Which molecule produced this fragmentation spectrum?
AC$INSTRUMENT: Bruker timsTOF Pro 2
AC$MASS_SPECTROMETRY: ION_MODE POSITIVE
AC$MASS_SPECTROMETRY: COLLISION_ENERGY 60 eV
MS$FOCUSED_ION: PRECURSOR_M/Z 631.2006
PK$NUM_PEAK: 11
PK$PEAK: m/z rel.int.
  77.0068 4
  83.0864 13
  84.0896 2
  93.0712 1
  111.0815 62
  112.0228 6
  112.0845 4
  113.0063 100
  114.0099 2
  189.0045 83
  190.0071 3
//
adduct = [2M+H]+
neutral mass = 315.0963
precursor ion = C28H43N2O6S4+
fragments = 189.0045 C7H9O2S2+, 111.0815 C7H11O+, 83.0864 C6H11+
formula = C14H21NO3S2
rdbe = 5
groups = amide, sulfone, thiophene
smiles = CCCC1CC1C(=O)NCc1ccc(S(=O)(=O)CC)s1
